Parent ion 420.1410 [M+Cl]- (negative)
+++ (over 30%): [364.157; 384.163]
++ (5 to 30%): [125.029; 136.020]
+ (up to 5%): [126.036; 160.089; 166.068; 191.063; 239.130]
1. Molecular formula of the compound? C20H21F2N5O
2. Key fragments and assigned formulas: 384.163 C20H20F2N5O-, 364.157 C20H19FN5O-, 136.020 C7H3FNO-
3. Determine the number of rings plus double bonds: 12
4. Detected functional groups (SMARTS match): amide; tertiary amine; benzene ring; pyridine; piperidine; aryl fluoride
5. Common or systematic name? N-(2,4-difluorophenyl)-2-(4-{[1,2,4]triazolo[4,3-a]pyridin-3-yl}piperidin-1-yl)propanamide
6. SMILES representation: CC(C(=O)Nc1ccc(F)cc1F)N1CCC(c2nnc3ccccn23)CC1
7. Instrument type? Bruker timsTOF Pro 2
8. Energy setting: stepped 20/40/60 eV
9. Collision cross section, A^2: 197.5
